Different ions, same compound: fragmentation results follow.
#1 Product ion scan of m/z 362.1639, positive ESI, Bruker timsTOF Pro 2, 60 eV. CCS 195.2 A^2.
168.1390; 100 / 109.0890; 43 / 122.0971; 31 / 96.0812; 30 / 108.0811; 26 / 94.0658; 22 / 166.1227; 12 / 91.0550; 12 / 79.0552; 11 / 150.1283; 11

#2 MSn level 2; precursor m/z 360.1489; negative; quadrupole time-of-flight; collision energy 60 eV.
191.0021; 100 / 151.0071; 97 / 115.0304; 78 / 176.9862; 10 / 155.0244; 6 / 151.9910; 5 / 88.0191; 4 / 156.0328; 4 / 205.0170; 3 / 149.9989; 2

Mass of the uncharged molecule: 361.1566 from 362.1639 as [M+H]+, 361.1562 from 360.1489 as [M-H]-.
Formula	C19H24ClN3O2
Fragments	from the [M+H]+ precursor, 168.1390 C10H18NO+, 122.0971 C8H12N+, 109.0890 C7H11N+, 108.0811 C7H10N+, 96.0812 C6H10N+
Smiles	N#Cc1ccc(NC(=O)CCN2CCC(C3CCCO3)CC2)cc1Cl
Name	N-(3-chloro-4-cyanophenyl)-3-[4-(oxolan-2-yl)piperidin-1-yl]propanamide
